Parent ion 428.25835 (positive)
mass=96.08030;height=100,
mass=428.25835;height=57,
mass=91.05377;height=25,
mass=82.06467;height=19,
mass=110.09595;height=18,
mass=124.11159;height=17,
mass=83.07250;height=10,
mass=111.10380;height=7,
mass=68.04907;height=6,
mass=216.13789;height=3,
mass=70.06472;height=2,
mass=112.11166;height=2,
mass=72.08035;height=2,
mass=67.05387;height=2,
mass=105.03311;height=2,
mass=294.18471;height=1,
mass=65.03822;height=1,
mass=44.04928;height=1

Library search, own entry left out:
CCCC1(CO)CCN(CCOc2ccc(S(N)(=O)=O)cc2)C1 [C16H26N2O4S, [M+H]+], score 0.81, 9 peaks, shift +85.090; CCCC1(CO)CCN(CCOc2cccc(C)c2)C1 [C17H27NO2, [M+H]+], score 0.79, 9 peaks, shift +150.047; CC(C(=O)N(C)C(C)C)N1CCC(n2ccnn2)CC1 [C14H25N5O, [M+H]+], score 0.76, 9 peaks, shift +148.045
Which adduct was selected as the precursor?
[M]+
Which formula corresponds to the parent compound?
C29H34NO2+
Major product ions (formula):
124.11159 C8H14N+; 110.09595 C7H12N+; 91.05377 C7H7+
Which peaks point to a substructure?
91.05377 = benzyl/tropylium
Chemical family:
Benzenoids > Benzene and substituted derivatives > Diphenylmethanes
SMILES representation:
OC(c1ccccc1)(c1ccccc1)C12CC[N+](CCOCc3ccccc3)(CC1)CC2
Annotated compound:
Umeclidinium
Instrument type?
Orbitrap ID-X
Energy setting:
merged NCE 20/60
